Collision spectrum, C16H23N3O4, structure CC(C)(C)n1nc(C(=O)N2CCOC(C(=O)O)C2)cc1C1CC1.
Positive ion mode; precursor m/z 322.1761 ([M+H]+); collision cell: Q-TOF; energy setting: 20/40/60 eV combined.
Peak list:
77.0394/13
86.0607/6
132.0658/3
135.0561/91
220.1086/14
266.1140/100
322.1766/8
